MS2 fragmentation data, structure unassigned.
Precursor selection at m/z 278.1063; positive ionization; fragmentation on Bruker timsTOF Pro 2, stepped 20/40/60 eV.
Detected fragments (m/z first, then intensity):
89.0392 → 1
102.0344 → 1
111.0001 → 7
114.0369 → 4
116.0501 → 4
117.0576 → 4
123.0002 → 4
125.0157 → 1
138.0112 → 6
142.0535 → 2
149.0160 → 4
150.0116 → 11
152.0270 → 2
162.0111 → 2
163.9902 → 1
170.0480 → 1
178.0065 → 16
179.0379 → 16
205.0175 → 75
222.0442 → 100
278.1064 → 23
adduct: [M+H]+
neutral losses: C4H8 (butene) to 222.0442
formula: C14H16ClN3O
smiles: CC(C)(C)n1cc(C(N)=O)c(-c2ccccc2Cl)n1
name: 1-tert-butyl-3-(2-chlorophenyl)-1H-pyrazole-4-carboxamide
